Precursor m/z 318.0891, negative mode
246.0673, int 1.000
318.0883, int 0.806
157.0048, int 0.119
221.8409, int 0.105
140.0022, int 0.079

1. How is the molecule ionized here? [M-H]-
2. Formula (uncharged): C17H18ClNO3
3. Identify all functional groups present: carboxylic acid; secondary amine; benzene ring; aryl chloride
4. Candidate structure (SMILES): CCOc1ccc(CNCc2ccc(C(=O)O)cc2)cc1Cl
5. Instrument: Orbitrap ID-X
6. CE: stepped or merged NCE 20/30/60
